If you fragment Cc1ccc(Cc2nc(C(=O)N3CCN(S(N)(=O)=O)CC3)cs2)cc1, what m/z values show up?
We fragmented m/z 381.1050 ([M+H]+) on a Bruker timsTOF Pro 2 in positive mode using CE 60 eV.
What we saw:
strong (>30%): 105.0705 [C8H9+] 148.0347 216.0483 [C12H10NOS+]
medium (5-30%): 123.0016 [C5H3N2S+] 147.0269 173.0301 188.0537 [C11H10NS+] 215.0645 [C12H11N2S+] 234.0583
weak (<5%): 77.0394 [C6H5+] 79.0550 [C6H7+] 137.0426
